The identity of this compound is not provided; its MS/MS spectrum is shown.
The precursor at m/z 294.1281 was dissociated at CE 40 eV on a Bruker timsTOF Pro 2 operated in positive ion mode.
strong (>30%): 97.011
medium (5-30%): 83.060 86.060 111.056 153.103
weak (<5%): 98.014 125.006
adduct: [M+H]+
formula: C14H19N3O2S
smiles: C(CCNC(=O)Cc1cccs1)c1nc(C(C)C)no1
